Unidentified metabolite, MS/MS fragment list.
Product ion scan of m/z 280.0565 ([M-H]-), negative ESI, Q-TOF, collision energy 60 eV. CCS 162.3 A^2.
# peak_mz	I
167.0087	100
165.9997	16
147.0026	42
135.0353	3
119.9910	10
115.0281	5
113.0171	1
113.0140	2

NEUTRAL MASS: 281.0634
PRECURSOR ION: C12H11FN3O2S-
FRAGMENTS: 167.0087 C7H4FN2S-; 165.9997 C7H3FN2S-; 147.0026 C7H3N2S-
FORMULA: C12H12FN3O2S
RDBE: 8
GROUPS: amide; benzene ring; thiazole; aryl fluoride
SMILES: CC(=O)NCCC(=O)Nc1nc2ccc(F)cc2s1
